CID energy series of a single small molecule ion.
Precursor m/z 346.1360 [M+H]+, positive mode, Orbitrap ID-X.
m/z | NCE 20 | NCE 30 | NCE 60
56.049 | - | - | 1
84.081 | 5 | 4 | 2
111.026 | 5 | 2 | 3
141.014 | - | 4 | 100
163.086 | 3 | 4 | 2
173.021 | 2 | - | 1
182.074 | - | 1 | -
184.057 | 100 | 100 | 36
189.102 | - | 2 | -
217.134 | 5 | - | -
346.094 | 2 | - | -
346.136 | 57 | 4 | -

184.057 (C9H8F2NO+) dominates at low energy and 141.014 (C7H3F2O+) at high energy.
MS2 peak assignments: 184.057 C9H8F2NO+; 141.014 C7H3F2O+
Which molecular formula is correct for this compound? C18H17F2N3O2
Structure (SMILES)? Cc1nn(CCNC(=O)c2c(F)cccc2F)c(C)c1-c1ccco1
